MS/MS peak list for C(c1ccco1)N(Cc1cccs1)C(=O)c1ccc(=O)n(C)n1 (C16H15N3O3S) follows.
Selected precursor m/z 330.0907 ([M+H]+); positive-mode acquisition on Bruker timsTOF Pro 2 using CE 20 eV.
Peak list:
**above 30% of base peak** 81.034 [C5H5O+], 97.011 [C5H5S+], 177.037 [C10H9OS+], 330.091 [C16H16N3O3S+]
**5-30%** 137.035 [C6H5N2O2+], 179.028, 233.079 [C11H11N3O3+], 246.088 [C12H12N3O3+], 248.050 [C11H10N3O2S+], 249.056, 262.065 [C12H12N3O2S+]
**below 5%** 99.007, 112.021 [C5H6NS+], 149.042, 166.060 [C7H8N3O2+], 192.048 [C10H10NOS+]
CCS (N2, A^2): 175.2
